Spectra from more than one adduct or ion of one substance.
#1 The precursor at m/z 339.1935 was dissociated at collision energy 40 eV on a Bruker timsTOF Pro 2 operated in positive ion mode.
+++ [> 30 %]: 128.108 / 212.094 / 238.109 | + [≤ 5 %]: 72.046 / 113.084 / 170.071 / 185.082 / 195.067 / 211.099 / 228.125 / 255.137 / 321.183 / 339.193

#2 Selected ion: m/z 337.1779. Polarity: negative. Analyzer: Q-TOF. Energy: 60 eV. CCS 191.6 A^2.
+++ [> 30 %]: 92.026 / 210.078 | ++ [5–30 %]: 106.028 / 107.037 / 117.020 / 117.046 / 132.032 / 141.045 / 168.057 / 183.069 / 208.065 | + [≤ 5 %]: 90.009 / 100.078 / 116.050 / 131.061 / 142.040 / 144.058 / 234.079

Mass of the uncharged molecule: 338.1862 from 339.1935 as [M+H]+, 338.1852 from 337.1779 as [M-H]-.
Determine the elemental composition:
C18H22N6O
Peak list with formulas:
from the [M+H]+ precursor, 255.137 C13H15N6+; 238.109 C13H12N5+; 212.094 C11H10N5+; 128.108 C7H14NO+
Elucidated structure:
CC(C)(C)C(=O)NCCNc1ncnc2c1ncn2-c1ccccc1
